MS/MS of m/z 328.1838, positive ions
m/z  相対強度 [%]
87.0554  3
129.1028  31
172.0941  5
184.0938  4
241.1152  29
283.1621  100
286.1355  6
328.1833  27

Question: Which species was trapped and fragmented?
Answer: [M+H]+
Question: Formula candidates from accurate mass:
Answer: C19H25N3S (-1.2 ppm), C16H23F2N3O2 (+2.1 ppm), C11H24ClF2N7 (+4.7 ppm), C13H30ClN3O2S (+5.5 ppm); 28 CHNOPSFCl formulas within 10 ppm
Question: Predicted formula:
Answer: C16H23F2N3O2
Question: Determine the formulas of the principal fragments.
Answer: 283.1621 C15H21F2N2O+, 241.1152 C12H15F2N2O+, 184.0938 C10H12F2N+, 172.0941 C9H12F2N+, 129.1028 C6H13N2O+, 87.0554 C3H7N2O+
Question: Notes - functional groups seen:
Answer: amide, tertiary amine, benzene ring, aryl fluoride
Question: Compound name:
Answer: 2-[(carbamoylmethyl)(propan-2-yl)amino]-N-[1-(2,6-difluorophenyl)propan-2-yl]acetamide
Question: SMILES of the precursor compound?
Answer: CC(Cc1c(F)cccc1F)NC(=O)CN(CC(N)=O)C(C)C
Question: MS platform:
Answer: Bruker timsTOF Pro 2
Question: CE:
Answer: 20 eV
Question: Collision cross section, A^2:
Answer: 175.3
